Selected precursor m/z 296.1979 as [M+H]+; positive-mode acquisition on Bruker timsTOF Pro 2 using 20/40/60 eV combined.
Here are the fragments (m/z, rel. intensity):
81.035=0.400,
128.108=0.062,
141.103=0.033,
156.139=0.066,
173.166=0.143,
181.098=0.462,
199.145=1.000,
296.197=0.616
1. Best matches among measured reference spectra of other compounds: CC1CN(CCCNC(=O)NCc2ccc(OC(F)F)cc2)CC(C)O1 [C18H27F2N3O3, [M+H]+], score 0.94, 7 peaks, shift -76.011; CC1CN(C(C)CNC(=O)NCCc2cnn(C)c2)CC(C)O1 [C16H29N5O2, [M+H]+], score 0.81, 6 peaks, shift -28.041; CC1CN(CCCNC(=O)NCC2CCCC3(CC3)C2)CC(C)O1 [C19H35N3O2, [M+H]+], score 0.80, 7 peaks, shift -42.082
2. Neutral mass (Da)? 295.1896
3. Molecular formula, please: C15H25N3O3
4. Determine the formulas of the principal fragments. 199.145 C10H19N2O2+, 181.098 C9H13N2O2+, 81.035 C5H5O+
5. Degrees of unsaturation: 5
6. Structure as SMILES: CC1CN(CCCNC(=O)NCc2ccco2)CC(C)O1
